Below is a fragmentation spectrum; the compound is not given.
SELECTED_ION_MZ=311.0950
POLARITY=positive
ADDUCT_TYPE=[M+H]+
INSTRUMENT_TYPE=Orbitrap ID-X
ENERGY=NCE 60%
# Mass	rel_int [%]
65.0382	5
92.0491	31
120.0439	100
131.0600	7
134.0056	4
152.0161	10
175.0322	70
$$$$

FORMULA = C16H14N4OS
GROUPS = amide; pyridine; thiophene
SMILES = O=C(Cc1cccnc1)NCc1nccnc1-c1ccsc1
